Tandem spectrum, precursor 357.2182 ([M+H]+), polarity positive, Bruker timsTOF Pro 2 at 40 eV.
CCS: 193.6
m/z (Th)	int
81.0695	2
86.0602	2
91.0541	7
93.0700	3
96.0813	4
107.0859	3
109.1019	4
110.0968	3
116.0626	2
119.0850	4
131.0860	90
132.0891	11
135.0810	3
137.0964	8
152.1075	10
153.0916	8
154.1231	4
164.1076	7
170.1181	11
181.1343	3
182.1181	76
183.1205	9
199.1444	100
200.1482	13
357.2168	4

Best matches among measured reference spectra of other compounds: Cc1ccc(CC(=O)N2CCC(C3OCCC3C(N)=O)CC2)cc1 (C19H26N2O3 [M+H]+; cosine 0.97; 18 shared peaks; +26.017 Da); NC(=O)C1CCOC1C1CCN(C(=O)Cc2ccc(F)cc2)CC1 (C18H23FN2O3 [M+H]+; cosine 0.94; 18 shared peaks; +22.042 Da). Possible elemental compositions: C21H28N2O3 (+2.6 ppm), C18H32ClF3O (+4.3 ppm), C17H34ClFO4 (-5.7 ppm); 41 CHNOPSFCl formulas within 10 ppm. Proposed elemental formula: C21H28N2O3. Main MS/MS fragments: 199.1444 C10H19N2O2+; 182.1181 C10H16NO2+; 131.0860 C10H11+. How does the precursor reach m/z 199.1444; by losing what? C11H10O. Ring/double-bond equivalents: 9. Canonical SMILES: C1(C(N)=O)CCOC1C1CCN(C(=O)Cc2ccc3c(c2)CCC3)CC1. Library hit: (2R,3S)-2-{1-[2-(2,3-dihydro-1H-inden-5-yl)acetyl]piperidin-4-yl}oxolane-3-carboxamide.
